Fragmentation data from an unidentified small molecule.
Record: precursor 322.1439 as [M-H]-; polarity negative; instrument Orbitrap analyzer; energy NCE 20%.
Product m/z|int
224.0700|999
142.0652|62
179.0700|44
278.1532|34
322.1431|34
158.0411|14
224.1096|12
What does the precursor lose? CO2 (carbon dioxide) to 278.1532
Neutral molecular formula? C20H21NO3
Compound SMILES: c1cccc2cccc(NC(=O)C3CC(=O)OC34CCCCC4)c12
